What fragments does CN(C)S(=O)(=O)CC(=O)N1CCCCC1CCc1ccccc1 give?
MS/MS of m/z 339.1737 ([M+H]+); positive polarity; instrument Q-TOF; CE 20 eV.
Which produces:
188.1433 | 2.9 C13H18N+ / 216.1381 | 2.2 C14H18NO+ / 230.1542 | 6.5 C15H20NO+ / 294.1162 | 100.0 C15H20NO3S+ / 296.1140 | 7.3 / 339.1741 | 11.4 C17H27N2O3S+
